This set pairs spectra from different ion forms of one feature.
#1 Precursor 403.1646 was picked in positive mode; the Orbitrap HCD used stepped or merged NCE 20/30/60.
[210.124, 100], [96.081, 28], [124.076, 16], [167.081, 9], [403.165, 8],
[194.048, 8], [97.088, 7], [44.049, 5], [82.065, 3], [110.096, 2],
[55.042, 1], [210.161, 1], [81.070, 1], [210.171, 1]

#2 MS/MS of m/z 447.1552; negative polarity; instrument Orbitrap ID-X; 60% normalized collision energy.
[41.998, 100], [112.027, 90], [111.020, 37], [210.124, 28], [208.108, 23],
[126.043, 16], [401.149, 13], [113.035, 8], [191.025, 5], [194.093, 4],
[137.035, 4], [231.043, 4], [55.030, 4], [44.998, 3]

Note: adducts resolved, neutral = 402.1573 from 403.1646 as [M+H]+; 402.1570 from 447.1552 as [M+HCOO]-.
FORMULA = C19H23ClN6O2
FRAGMENTS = from the [M+HCOO]- precursor, 401.149 C19H22ClN6O2-, 210.124 C10H16N3O2-, 208.108 C10H14N3O2-, 111.020 C4H3N2O2-, 41.998 CNO-
SMILES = Cn1c(CN2CCC(C3(C)NC(=O)NC3=O)CC2)nnc1-c1ccc(Cl)cc1
